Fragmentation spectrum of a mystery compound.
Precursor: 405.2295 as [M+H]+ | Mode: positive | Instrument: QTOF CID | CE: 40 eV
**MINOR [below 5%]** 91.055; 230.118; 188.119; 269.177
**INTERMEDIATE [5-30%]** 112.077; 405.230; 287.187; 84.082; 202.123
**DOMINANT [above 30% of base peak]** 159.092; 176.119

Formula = C24H28N4O2
Smiles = CCn1c(CNC(=O)C2CCCN(C(=O)Cc3ccccc3)C2)nc2ccccc21
